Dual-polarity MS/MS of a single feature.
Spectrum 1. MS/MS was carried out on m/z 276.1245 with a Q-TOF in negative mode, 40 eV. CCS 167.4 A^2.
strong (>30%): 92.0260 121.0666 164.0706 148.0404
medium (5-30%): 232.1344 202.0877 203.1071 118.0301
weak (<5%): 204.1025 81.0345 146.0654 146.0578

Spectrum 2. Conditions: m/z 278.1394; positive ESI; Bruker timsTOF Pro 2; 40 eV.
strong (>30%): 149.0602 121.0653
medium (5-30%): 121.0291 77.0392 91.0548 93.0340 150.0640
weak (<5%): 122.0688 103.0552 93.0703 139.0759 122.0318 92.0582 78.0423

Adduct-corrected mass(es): 277.1318 from 276.1245 as [M-H]-, 277.1321 from 278.1394 as [M+H]+.
formula: C15H19NO4
fragments: from the [M-H]- precursor, 232.1344 C14H18NO2-, 164.0706 C9H10NO2-, 148.0404 C8H6NO2-, 121.0666 C8H9O-, 92.0260 C6H4O-
smiles: OC(=O)C1(C)CCN(C(=O)c2cccc(OCC)c2)C1
